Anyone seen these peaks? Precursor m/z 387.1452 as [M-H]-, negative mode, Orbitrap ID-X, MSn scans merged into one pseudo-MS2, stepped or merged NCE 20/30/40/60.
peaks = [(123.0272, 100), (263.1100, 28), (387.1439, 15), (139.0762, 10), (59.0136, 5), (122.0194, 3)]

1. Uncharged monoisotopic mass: 388.1531
2. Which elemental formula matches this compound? C22H28O2S2
3. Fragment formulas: 263.1100 C15H19O2S-, 139.0762 C8H11O2-, 123.0272 C7H7S-, 122.0194 C7H6S-, 59.0136 C2H3O2-
4. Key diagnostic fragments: 59.0136 = acetate or sugar cross-ring ion
5. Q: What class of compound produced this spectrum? Fatty acids and conjugates
6. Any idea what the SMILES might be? O=C(O)CCCCC(CCSCc1ccccc1)SCc1ccccc1
